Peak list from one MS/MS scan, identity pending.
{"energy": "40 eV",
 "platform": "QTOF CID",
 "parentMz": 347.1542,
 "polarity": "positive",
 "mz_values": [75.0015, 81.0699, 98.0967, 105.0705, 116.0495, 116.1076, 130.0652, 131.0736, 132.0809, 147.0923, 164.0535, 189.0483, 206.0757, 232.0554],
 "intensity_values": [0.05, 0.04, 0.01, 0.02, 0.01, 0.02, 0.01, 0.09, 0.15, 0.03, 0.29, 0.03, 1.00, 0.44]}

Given [M+H]+, one obtains M = 347.1542 - 1.0073 = 346.1469 Da.
70 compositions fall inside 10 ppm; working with C17H22N4O2S (+1.7 ppm; RDBE 9).
Fragment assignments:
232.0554 C11H10N3OS+, loss of C6H13NO
206.0757 C10H12N3S+, loss of C7H11NO2
189.0483 C10H9N2S+, loss of C7H14N2O2
81.0699 C6H9+, loss of C11H14N4O2S
The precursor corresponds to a C17H22N4O2S species with structure Cc1cc(C)cc(-c2nnc(NC(=O)NCC3CCC(O)C3)s2)c1.
